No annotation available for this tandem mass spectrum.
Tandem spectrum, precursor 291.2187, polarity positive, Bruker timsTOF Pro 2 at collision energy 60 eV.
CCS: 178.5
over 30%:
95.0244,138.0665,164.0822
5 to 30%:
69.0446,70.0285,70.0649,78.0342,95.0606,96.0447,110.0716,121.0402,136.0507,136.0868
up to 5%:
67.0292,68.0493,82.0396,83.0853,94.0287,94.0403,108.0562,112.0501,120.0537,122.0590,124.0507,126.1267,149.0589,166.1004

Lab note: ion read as [M+H]+, so M = 291.2187 - 1.0073 = 290.2114 Da.
8 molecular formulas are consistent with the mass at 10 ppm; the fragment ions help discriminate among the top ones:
C13H27FN4O2 -1.3 ppm, 11%
C16H26N4O +2.6 ppm, 97%
C14H31N2O2P -3.1 ppm, 11%
C9H23FN10 +7.9 ppm, 15%
On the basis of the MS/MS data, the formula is C16H26N4O (+2.6 ppm; 6 rings and double bonds).
Working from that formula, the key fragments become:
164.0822 C8H10N3O+, loss of C8H17N
138.0665 C6H8N3O+, loss of C10H19N
136.0868 C7H10N3+, loss of C9H17NO
136.0507 C6H6N3O+, loss of C10H21N
121.0402 C6H5N2O+, loss of C10H22N2
110.0716 C5H8N3+, loss of C11H19NO
95.0244 C4H3N2O+, loss of C12H24N2
Matched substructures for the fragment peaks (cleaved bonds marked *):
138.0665 *N(*)c1nccc(OCC)n1
136.0507 *N(*)c1nccc(OCC)n1
121.0402 *c1nccc(OCC)n1
95.0244 *Oc1ccnc(*)n1
The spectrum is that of 2-[4-(cyclopentylmethyl)piperazin-1-yl]-4-ethoxypyrimidine, C16H26N4O, SMILES CCOc1ccnc(N2CCN(CC3CCCC3)CC2)n1.
